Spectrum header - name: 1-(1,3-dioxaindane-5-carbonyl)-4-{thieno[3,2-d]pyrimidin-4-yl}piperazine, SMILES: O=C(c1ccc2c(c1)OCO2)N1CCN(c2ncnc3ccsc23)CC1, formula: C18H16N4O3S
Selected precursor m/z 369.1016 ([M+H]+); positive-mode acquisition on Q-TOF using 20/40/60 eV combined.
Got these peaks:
mz_values = { 121.029, 149.024, 178.044, 218.082, 369.102 };
intensity_values = { 20, 96, 3, 26, 100 };
ann = ["C7H5O2+", "C8H5O3+", "C8H8N3S+", "C12H12NO3+", "C18H17N4O3S+"]
